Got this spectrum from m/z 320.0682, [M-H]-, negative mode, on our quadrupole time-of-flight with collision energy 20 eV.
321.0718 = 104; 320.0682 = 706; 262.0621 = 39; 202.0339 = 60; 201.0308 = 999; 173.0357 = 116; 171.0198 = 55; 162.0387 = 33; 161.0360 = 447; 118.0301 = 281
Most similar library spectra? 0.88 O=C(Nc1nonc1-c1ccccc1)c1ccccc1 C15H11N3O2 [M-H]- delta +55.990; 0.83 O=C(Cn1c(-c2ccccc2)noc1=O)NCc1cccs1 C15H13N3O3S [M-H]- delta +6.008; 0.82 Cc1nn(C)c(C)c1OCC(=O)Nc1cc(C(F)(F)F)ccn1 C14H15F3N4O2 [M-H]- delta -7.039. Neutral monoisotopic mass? 321.0750. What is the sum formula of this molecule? C17H11N3O4. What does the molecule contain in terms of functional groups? amide; imide; nitrile; benzene ring. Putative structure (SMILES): O=C1NC(=O)c2c(NC(=O)COc3ccc(C#N)cc3)cccc21.
